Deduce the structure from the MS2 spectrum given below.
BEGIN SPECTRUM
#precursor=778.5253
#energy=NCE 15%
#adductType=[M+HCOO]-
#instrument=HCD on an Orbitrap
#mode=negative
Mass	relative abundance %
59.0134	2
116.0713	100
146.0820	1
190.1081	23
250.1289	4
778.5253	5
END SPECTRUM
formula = C41H71N3O8
rdbe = 8
class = Organic oxygen compounds > Organooxygen compounds
groups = lactone, ketone, alcohol, tertiary amine, piperidine
smiles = CCC1OC(=O)CC(O)C(C)C(OC2OC(C)C(O)C(N(C)C)C2O)C(CCN2CCCCC2)CC(C)C(=O)C=CC(C)=CC1CN1CCCCC1
name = Tildipirosin
